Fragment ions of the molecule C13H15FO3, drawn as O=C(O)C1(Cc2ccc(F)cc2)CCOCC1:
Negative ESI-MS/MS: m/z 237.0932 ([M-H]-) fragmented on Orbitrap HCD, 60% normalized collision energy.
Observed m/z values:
95.0297:49[C6H4F-] 146.0529:13[C10H7F-] 159.0605:20[C11H8F-] 161.0763:100[C11H10F-] 163.0920:13[C11H12F-]
